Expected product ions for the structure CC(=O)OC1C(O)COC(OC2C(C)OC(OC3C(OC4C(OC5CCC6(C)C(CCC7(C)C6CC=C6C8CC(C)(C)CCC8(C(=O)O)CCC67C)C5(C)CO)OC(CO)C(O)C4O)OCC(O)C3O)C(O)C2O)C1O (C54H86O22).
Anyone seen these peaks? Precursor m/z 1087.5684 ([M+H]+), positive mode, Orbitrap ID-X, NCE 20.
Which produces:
- 129.0546,121 [C6H9O3+]
- 145.0496,234 [C6H9O4+]
- 205.0710,999 [C8H13O6+]
- 225.0761,127 [C11H13O5+]
- 279.1084,279 [C11H19O8+]
- 337.1147,143 [C13H21O10+]
- 437.3438,239 [C30H45O2+]
- 455.3540,202 [C30H47O3+]
